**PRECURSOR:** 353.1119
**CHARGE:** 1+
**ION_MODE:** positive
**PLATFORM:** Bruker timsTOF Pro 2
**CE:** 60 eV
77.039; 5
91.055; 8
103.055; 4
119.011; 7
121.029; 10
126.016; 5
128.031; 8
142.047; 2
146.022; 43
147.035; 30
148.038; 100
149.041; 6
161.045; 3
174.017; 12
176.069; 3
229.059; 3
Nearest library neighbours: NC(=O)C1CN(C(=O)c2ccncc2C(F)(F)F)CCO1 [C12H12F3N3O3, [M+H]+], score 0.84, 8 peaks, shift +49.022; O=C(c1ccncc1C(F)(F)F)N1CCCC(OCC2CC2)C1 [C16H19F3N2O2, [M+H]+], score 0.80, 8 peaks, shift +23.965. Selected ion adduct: [M+H]+. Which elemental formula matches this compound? C17H15F3N2O3. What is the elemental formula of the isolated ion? C17H16F3N2O3+. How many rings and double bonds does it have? 10. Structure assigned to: N-[(2,3-dihydro-1,4-benzodioxin-2-yl)methyl]-N-methyl-3-(trifluoromethyl)pyridine-4-carboxamide. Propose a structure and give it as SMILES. CN(CC1COc2ccccc2O1)C(=O)c1ccncc1C(F)(F)F.
